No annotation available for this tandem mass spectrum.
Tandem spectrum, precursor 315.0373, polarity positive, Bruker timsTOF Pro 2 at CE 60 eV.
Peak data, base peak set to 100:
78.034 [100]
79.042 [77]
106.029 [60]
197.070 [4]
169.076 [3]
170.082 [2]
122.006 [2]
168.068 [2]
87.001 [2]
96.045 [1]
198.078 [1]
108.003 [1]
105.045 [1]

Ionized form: [M+H]+
Which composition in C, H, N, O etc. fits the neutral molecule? C14H10N4OS2
Write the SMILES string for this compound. O=C(Nc1ccc(Sc2nncs2)cc1)c1ccncc1
